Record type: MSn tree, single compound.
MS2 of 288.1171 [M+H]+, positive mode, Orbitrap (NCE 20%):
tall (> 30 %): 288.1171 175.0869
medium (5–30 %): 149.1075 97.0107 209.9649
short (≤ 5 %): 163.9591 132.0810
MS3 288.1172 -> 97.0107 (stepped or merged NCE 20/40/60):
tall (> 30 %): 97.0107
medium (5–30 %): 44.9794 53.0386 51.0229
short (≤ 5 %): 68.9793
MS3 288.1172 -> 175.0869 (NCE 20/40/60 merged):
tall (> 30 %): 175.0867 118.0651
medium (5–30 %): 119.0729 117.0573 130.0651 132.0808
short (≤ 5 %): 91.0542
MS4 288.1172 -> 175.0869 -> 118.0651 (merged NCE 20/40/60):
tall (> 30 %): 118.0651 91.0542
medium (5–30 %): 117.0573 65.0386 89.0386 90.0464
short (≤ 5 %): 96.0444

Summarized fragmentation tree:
C15H18N3OS+ -(C10H13N3O)-> C5H5S+
C15H18N3OS+ -(C5H7NS)-> C10H11N2O+ -(C2H3NO)-> C8H8N+
Chemical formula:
C15H17N3OS
Predicted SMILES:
O=C(NCc1ccsc1)N1CCCC1c1cccnc1
